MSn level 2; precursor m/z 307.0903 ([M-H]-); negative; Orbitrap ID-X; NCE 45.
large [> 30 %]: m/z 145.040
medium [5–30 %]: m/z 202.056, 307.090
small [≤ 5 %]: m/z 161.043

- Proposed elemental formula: C18H16N2OS
- Enter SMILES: Cc1ccc(-c2csc(NC(=O)c3ccccc3)n2)c(C)c1
- Compound: INH1
